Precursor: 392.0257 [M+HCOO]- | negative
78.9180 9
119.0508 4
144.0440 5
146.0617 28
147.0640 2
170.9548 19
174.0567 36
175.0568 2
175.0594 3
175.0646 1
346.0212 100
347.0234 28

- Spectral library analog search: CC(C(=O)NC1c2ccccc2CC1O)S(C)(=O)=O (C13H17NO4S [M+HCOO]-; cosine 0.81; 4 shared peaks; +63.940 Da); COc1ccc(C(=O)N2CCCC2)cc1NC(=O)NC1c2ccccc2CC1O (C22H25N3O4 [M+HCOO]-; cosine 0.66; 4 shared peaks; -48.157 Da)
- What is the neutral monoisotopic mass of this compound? 347.0269
- MolecularFormula: C15H14BrN3O2
- Which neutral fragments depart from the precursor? CH2O2 (formic acid from the adduct) to 346.0212
- Anything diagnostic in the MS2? 78.9180 = bromide
- Propose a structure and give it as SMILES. CC(Nc1ccc(Br)cn1)c1ccc2c(c1)NC(=O)CO2
- MS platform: Bruker timsTOF Pro 2
- Collision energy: stepped 20/40/60 eV
- CCS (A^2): 184.5
